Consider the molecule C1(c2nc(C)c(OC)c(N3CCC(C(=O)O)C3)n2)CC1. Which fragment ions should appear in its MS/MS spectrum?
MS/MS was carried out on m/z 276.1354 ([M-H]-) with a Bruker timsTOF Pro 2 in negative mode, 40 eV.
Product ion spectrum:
149.072 | 9 (C8H9N2O-); 162.067 | 6 (C8H8N3O-); 163.075 | 74; 174.066 | 9 (C9H8N3O-); 176.083 | 100 (C9H10N3O-); 232.148 | 6
Collision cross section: 174.0
